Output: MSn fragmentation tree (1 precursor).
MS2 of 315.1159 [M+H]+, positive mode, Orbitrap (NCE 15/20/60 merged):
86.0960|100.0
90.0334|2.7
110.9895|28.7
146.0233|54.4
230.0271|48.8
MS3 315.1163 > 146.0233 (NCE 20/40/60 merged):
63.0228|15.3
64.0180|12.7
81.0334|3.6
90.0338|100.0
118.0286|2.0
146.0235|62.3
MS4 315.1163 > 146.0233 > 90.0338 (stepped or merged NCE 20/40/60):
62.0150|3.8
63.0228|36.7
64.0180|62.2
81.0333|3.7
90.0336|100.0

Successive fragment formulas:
C17H19N2O2S+ -(C9H15NS)-> C8H4NO2+ -(C2O2)-> C6H4N+
- Give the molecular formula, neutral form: C17H18N2O2S
- Annotated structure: O=C(Nc1ccccc1C(=O)N1CCCCC1)c1cccs1
